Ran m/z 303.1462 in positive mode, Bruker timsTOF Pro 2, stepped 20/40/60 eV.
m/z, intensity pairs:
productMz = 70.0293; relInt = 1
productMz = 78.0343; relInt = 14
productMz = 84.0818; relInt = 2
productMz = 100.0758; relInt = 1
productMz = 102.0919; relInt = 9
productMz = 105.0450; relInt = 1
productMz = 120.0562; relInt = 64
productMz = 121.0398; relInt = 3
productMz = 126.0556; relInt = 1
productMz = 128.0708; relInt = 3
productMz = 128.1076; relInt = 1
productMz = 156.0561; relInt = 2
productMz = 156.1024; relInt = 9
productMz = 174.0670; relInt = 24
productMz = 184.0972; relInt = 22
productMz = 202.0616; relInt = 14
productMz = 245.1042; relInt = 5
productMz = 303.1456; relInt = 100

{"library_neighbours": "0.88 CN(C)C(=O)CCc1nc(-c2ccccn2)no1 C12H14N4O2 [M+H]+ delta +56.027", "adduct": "[M+H]+", "formula": "C15H18N4O3", "smiles": "CC1CN(C(=O)CCc2nc(-c3ccccn3)no2)CCO1", "name": "1-(2-methylmorpholin-4-yl)-3-[3-(pyridin-2-yl)-1,2,4-oxadiazol-5-yl]propan-1-one"}
